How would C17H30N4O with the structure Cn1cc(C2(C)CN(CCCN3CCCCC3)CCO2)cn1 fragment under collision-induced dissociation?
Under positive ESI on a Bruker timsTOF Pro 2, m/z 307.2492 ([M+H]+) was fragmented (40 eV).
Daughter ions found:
**dominant, >30%** 98.097 [C6H12N+]	123.093 [C7H11N2+]	126.129 [C8H16N+]
**intermediate, 5-30%** 84.081 [C5H10N+]	95.061 [C5H7N2+]	114.092 [C6H12NO+]	222.160 [C12H20N3O+]
**minor, <5%** 196.145 [C10H18N3O+]
CCS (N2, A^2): 167.6
